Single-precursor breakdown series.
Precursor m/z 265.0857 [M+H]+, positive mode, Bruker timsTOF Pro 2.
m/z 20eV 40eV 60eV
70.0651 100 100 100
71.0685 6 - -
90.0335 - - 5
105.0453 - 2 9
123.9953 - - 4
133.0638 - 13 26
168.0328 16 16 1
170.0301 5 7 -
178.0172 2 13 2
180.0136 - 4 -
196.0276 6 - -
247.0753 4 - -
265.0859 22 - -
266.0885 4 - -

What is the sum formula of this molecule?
C12H13ClN4O
Identify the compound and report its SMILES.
O=C(Nc1n[nH]c2c(Cl)cccc12)C1CCCN1
